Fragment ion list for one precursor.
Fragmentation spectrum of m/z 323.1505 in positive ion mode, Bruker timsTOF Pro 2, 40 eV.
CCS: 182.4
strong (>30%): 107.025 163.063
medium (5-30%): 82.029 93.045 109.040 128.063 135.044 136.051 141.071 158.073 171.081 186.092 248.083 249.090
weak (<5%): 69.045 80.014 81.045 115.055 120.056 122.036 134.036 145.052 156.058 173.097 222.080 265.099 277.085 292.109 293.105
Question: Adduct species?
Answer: [M+H]+
Question: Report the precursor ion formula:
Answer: C18H19N4O2+
Question: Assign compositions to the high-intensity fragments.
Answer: 248.083 C15H10N3O+, 163.063 C7H7N4O+, 136.051 C6H6N3O+
Question: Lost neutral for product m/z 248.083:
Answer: C3H9NO
Question: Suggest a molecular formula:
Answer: C18H18N4O2
Question: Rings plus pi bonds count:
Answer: 12
Question: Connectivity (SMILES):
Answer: COc1cccc(C2=CCN(c3ncnc4onc(C)c34)CC2)c1
